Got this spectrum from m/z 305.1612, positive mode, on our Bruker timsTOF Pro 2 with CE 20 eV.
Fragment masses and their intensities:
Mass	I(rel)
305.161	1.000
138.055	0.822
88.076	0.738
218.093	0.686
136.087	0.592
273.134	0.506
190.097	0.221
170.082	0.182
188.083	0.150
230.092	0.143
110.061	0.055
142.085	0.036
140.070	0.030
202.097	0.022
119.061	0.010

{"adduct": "[M+H]+", "neutral_mass": "304.1535", "precursor_ion": "C15H21N4O3+", "fragments": "218.093 C11H12N3O2+, 138.055 C7H8NO2+, 88.076 C4H10NO+", "formula": "C15H20N4O3", "rdbe": "8", "groups": "amide, lactam, methoxy", "smiles": "COCCN1CC(C(=O)Nc2nccnc2C2CC2)CC1=O", "name": "N-(3-cyclopropylpyrazin-2-yl)-1-(2-methoxyethyl)-5-oxopyrrolidine-3-carboxamide"}
